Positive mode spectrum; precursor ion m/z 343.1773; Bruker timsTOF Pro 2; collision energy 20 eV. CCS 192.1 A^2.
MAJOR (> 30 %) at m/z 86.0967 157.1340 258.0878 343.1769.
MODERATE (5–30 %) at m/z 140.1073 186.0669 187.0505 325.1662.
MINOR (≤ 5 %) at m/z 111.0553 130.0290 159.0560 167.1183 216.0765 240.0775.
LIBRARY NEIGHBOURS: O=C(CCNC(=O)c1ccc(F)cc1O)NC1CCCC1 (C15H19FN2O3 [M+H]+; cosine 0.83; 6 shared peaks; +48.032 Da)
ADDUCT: [M+H]+
FORMULA: C18H22N4O3
RDBE: 10
GROUPS: amide; nitrile; benzene ring; piperidine
SMILES: N#Cc1ccc(C(=O)NCC(=O)NCCC(=O)N2CCCCC2)cc1
